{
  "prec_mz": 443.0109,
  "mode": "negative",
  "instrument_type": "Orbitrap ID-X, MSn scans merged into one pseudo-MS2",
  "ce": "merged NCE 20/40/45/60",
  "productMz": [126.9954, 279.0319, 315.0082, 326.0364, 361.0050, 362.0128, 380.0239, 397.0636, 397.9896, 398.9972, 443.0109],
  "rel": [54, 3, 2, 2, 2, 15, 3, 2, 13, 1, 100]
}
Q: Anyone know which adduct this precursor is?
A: [M-H]-
Q: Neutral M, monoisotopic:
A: 444.0199
Q: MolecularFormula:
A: C22H15Cl3N2O2
Q: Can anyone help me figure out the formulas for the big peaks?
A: 397.9896 C21H11Cl3NO-; 380.0239 C21H12Cl2NO2-; 362.0128 C21H10Cl2NO-; 126.9954 C6H4ClO-
Q: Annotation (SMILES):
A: Clc1cc(NC(=O)c2cc(Cl)ccc2O)c(C)cc1C(C#N)c1ccc(Cl)cc1
Q: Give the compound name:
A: ZT-1a
